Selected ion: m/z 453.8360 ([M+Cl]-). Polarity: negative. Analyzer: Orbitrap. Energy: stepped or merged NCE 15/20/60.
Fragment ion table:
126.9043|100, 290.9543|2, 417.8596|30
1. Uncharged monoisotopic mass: 418.8668
2. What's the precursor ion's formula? C12H7ClI2N-
3. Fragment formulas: 417.8596 C12H6I2N-
4. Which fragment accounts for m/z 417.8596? C12H6I2N-
5. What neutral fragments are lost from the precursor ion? ClH (hydrogen chloride) to 417.8596
6. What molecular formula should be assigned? C12H7I2N
7. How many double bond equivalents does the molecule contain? 9
8. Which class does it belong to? Organoheterocyclic compounds / Indoles and derivatives
9. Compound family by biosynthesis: Alkaloids; Tryptophan alkaloids; Carbazole alkaloids
10. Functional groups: benzene ring; indole
11. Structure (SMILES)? Ic1ccc2[nH]c3ccc(I)cc3c2c1
12. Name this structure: 3,6-Diiodo-9H-carbazole
